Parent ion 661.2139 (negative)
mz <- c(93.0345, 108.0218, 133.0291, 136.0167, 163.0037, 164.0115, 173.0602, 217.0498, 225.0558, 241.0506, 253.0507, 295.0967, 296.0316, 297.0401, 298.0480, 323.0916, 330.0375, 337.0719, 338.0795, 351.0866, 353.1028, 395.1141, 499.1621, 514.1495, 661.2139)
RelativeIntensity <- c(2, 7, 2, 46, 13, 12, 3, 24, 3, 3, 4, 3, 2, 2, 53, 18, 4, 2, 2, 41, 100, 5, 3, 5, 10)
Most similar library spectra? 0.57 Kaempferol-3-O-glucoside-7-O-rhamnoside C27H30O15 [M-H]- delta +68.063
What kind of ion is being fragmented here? [M-H]-
Best-fit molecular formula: C32H38O15
State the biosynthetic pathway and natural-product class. Shikimates and Phenylpropanoids > Flavonoids > Flavonols
Tentative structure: c1(-c2oc3c(CC=C(C)C)c(OC4OC(CO)C(O)C(O)C4O)cc(O)c3c(=O)c2OC2OC(C)C(O)C(O)C2O)ccc(O)cc1
Identify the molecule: Epimedoside A
Known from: Epimedium diphyllum, Vancouveria hexandra, Epimedium sagittatum and others
Instrument: Orbitrap ID-X, MSn scans merged into one pseudo-MS2
CE: merged NCE 20/30/40/60
